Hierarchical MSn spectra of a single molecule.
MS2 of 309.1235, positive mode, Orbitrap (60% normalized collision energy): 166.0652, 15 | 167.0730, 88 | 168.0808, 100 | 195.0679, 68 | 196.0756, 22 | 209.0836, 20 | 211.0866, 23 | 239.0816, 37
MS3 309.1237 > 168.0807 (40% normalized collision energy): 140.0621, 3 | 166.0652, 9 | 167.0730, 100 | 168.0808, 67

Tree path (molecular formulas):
C18H17N2O3+ -(C6H7NO3)-> C12H10N+
In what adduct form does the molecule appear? [M+H]+
Anyone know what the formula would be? C18H16N2O3
Annotation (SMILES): O=C(NC1CCOC1)c1cc(-c2ccco2)nc2ccccc12
